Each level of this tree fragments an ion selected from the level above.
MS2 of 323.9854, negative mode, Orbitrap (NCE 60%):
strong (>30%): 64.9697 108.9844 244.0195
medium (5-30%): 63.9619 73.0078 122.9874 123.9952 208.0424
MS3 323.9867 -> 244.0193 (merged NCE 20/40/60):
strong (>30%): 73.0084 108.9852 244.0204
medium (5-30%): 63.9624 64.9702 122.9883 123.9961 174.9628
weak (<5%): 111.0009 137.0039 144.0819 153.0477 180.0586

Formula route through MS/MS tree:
C11H12Cl2NO4S- -(CHClO2)-> C10H11ClNO2S-
Q: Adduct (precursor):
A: [M-H]-
Q: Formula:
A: C11H13Cl2NO4S
Q: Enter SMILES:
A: CC(C)CNS(=O)(=O)c1cc(C(=O)O)c(Cl)cc1Cl
